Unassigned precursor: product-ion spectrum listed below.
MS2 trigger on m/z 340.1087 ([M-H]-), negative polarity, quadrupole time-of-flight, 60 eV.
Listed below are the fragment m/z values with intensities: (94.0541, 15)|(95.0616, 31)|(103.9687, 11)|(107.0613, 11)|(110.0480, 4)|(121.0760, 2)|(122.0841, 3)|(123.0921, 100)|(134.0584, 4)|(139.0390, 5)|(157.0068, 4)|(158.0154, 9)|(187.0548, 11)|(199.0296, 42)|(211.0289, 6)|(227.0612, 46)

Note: [M-H]- assumed; M = 340.1087 + 1.0073 = 341.1160 Da.
62 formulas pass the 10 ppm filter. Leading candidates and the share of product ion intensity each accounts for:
C13H19N5O4S +0.6 ppm, 100%
C12H17FN7O2P -1.6 ppm, 97%
C10H20FN5O5S -2.8 ppm, 98%
C11H24N3O5PS -4.3 ppm, 98%
Fragments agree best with C13H19N5O4S, which has 7 rings plus double bonds and a +0.6 ppm error.
My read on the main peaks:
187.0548 C7H11N2O2S-, loss of C6H7N3O2
157.0068 C5H5N2O2S-, loss of C8H13N3O2
123.0921 C7H11N2-, loss of C6H7N3O4S
107.0613 C6H7N2-, loss of C7H11N3O4S
95.0616 C5H7N2-, loss of C8H11N3O4S
94.0541 C5H6N2-, loss of C8H12N3O4S
Structural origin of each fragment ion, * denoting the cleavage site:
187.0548 *S(=O)(=O)c1c(C)nn(CC)c1C
157.0068 *n1nc(C)c(S(*)(=O)=O)c1C
123.0921 *c1c(C)nn(CC)c1C
95.0616 *c1c(C)nn(*)c1C
We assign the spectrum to methyl 3-(1-ethyl-3,5-dimethyl-1H-pyrazole-4-sulfonamido)-1-methyl-1H-pyrazole-5-carboxylate, formula C13H19N5O4S, SMILES CCn1nc(C)c(S(=O)(=O)Nc2cc(C(=O)OC)n(C)n2)c1C.
